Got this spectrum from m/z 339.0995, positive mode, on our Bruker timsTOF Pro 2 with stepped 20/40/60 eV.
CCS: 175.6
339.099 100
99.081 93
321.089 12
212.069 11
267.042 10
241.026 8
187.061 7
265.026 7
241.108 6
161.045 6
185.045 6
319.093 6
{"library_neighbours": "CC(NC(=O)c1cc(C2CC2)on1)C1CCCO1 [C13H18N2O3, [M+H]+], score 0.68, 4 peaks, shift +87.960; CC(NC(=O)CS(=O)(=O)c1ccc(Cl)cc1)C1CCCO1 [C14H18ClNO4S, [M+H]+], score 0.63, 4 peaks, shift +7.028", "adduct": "[M+H]+", "formula": "C13H17F3N2O3S", "precursor_ion": "C13H18F3N2O3S+", "rdbe": "5", "smiles": "CC(Nc1ccc(S(N)(=O)=O)c(C(F)(F)F)c1)C1CCCO1"}
